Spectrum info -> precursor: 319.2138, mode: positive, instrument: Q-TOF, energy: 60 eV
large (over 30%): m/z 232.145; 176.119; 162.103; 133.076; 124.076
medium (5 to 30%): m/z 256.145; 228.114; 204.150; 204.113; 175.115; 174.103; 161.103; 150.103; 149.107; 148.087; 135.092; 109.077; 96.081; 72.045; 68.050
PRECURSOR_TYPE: [M+H]+. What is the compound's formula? C17H26N4O2. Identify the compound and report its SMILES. Cc1cc(N2CCCC(O)(CC(=O)N(C)C)C2)nc(C2CC2)n1.
